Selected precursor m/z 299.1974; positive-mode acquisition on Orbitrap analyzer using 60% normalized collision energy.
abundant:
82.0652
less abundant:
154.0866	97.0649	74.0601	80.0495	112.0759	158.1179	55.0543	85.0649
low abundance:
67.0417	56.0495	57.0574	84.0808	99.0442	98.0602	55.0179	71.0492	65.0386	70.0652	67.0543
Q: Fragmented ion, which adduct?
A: [M+H]+
Q: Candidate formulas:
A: C12H27FN2O5 (-0.9 ppm), C16H22N6 (-1.6 ppm), C18H25F3 (-2.4 ppm), C15H26N2O4 (+2.9 ppm), C13H28F2N2OS (+3.6 ppm); 6 CHNOPSFCl formulas within 5 ppm
Q: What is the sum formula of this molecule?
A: C15H26N2O4
Q: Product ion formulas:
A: 154.0866 C8H12NO2+, 97.0649 C6H9O+, 82.0652 C5H8N+, 80.0495 C5H6N+, 74.0601 C3H8NO+
Q: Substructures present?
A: amide; piperidine; morpholine
Q: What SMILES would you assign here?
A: CON1CCC(C(=O)N2CCOC(C3CCCO3)C2)CC1
